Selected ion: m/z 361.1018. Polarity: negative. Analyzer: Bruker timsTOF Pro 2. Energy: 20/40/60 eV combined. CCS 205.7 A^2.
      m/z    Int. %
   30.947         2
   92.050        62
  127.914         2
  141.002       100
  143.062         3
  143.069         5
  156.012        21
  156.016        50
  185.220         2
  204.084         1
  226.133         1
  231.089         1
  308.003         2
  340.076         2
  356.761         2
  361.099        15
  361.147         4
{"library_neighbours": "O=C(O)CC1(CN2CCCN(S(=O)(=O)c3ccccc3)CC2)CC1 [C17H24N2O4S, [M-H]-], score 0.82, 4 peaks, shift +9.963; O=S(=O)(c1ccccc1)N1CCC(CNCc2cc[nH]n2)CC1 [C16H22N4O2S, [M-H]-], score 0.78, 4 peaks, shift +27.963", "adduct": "[M-H]-", "formula": "C18H19FN2O3S", "precursor_ion": "C18H18FN2O3S-", "fragments": "156.012 C6H6NO2S-; 141.002 C6H5O2S-; 92.050 C6H6N-", "name": "1-(benzenesulfonyl)-N-(2-fluorophenyl)piperidine-4-carboxamide", "smiles": "O=C(Nc1ccccc1F)C1CCN(S(=O)(=O)c2ccccc2)CC1"}
